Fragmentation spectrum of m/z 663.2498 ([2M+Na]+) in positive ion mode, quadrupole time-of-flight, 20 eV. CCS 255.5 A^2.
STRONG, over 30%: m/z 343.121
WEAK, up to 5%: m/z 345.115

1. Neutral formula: C15H20N4O2S
